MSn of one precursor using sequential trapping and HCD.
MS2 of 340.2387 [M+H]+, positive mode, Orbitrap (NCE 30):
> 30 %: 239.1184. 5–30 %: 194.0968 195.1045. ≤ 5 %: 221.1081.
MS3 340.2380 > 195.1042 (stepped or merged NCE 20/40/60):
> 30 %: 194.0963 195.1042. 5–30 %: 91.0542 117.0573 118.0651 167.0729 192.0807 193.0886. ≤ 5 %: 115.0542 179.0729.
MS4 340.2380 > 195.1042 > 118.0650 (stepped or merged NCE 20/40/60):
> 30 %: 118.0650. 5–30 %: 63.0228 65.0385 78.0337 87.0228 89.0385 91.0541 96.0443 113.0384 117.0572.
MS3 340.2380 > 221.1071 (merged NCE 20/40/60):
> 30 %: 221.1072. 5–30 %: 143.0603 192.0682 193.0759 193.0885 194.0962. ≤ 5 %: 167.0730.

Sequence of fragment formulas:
C21H30N3O+ -(C7H17N2O)-> C14H13N+ -(C6H5)-> C8H8N+
C21H30N3O+ -(C6H17NO)-> C15H13N2+
Write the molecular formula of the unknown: C21H29N3O. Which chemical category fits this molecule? Organoheterocyclic compounds > Pyridines and derivatives > Pheniramines. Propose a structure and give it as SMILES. CC(C)N(CCC(C(N)=O)(c1ccccc1)c1ccccn1)C(C)C. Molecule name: disopyramide.
